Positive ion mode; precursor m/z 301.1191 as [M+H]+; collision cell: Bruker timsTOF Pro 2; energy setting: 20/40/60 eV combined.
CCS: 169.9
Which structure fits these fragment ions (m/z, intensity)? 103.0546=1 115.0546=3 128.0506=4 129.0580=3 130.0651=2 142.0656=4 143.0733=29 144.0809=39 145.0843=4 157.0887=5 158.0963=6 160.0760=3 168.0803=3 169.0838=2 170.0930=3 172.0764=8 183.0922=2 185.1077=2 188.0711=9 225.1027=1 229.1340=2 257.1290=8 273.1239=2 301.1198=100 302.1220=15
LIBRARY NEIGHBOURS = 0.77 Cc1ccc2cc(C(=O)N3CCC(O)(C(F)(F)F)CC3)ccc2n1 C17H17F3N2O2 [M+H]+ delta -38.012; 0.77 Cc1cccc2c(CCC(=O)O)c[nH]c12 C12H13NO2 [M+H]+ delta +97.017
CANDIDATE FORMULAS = C16H16N2O4 (+2.7 ppm), C11H22F2N2OS2 (-7.8 ppm), C9H21FN4O2S2 (+9.4 ppm); 41 CHNOPSFCl formulas within 10 ppm
FORMULA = C16H16N2O4
PRECURSOR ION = C16H17N2O4+
GROUPS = carboxylic acid; amide; benzene ring; pyridine; morpholine
NAME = 4-(2-methylquinoline-4-carbonyl)morpholine-3-carboxylic acid
SMILES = Cc1cc(C(=O)N2CCOCC2C(=O)O)c2ccccc2n1
